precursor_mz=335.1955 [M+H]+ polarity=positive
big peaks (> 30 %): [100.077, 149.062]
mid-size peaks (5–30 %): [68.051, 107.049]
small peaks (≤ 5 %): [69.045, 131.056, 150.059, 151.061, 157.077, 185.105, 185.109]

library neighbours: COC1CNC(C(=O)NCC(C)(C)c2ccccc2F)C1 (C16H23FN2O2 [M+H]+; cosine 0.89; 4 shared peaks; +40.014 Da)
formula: C18H26N2O4
fragments: 185.105 C9H15NO3+, 149.062 C9H9O2+, 107.049 C7H7O+, 100.077 C5H10NO+, 69.045 C3H5N2+, 68.051 C4H6N+
smiles: COC1CC(C(N)=O)N(C(=O)CCOc2ccc(C(C)C)cc2)C1
instrument: Bruker timsTOF Pro 2
collision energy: 40 eV
ccs: 188.1
